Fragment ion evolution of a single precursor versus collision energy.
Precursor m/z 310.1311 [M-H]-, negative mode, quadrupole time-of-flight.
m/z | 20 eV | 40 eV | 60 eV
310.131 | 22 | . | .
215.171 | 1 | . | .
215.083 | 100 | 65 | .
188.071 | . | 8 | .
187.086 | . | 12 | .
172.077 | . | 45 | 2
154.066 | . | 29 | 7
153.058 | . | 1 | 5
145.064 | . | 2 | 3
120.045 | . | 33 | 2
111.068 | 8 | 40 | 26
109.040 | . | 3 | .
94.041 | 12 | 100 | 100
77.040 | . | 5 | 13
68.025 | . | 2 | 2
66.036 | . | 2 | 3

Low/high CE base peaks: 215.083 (C12H11N2O2-) / 94.041 (C4H4N3-).
Which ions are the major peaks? 215.083 C12H11N2O2-, 187.086 C11H11N2O-, 172.077 C11H10NO-, 154.066 C11H8N-, 111.068 C4H7N4-, 94.041 C4H4N3-, 77.040 C6H5-
Candidate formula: C16H17N5O2
Molecular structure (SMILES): c1(-c2ccccc2)cnc(CCC(=O)NC(C)c2nc[nH]n2)o1
